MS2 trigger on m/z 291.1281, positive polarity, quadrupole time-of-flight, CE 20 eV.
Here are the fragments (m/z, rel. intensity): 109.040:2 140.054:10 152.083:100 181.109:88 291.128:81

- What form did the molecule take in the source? [M+H]+
- Formula: C14H18N4OS
- Which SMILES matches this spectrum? c1(C(=O)NCCN2CCc3sccc3C2)ccnn1C
- Name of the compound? 1-methyl-N-(2-{4H,5H,6H,7H-thieno[3,2-c]pyridin-5-yl}ethyl)-1H-pyrazole-5-carboxamide
